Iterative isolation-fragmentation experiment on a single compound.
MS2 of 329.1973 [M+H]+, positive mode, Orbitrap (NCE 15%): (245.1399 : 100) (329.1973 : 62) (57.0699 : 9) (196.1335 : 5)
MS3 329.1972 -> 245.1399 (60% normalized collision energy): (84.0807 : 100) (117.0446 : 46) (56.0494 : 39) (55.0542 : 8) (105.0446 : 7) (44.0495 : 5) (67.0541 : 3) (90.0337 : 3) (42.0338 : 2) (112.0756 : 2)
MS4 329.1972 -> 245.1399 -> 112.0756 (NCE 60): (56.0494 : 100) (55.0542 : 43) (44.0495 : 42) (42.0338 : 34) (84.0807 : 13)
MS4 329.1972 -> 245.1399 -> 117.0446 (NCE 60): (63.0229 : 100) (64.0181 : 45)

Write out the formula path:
C18H25N4O2+ -(C5H8O)-> C13H17N4O+ -(C7H7N3)-> C6H10NO+
C18H25N4O2+ -(C5H8O)-> C13H17N4O+ -(C6H12N2O)-> C7H5N2+
{"formula": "C18H24N4O2", "smiles": "CCC(C)C(=O)N1CCCC(C(=O)NCc2ccnc(C#N)c2)C1"}
